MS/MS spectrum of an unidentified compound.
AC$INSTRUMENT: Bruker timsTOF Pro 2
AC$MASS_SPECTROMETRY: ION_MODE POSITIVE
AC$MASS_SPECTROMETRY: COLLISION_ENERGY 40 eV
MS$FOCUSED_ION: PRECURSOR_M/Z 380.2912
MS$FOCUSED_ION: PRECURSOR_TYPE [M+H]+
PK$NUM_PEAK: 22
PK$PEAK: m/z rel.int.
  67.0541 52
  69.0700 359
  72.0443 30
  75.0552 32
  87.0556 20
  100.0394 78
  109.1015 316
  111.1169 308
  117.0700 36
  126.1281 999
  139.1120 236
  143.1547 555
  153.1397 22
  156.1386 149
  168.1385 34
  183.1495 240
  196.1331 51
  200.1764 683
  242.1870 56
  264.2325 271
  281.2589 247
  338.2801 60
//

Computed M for [M+H]+: 380.2912 - 1.0073 = 379.2839
Even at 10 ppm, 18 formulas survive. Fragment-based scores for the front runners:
C21H37N3O3 +1.1 ppm, 100%
C15H38N7O2P +3.9 ppm, 98%
C17H33N9O +8.2 ppm, 96%
C21H37N3O3 (+1.1 ppm, RDBE 5) gives the best fit to the product ions.
Annotated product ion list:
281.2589 C17H33N2O+, loss of C4H5NO2
264.2325 C17H30NO+, loss of C4H8N2O2
200.1764 C10H22N3O+, loss of C11H16O2
183.1495 C10H19N2O+, loss of C11H19NO2
143.1547 C8H19N2+, loss of C13H19NO3
126.1281 C8H16N+, loss of C13H22N2O3
111.1169 C8H15+, loss of C13H23N3O3
109.1015 C8H13+, loss of C13H25N3O3
69.0700 C5H9+, loss of C16H29N3O3
Parts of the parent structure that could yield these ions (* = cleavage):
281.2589 *NCC1CCC(CNC(=O)C2CC(C(C)(C)C)C2)CC1
264.2325 *CC1CCC(CNC(=O)C2CC(C(C)(C)C)C2)CC1
200.1764 *NCC(=O)NCC1CCC(CN*)CC1
143.1547 *NCC1CCC(CN*)CC1
Hence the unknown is CC(=O)NCC(=O)NCC1CCC(CNC(=O)C2CC(C(C)(C)C)C2)CC1, corresponding to C21H37N3O3.
Stereochemistry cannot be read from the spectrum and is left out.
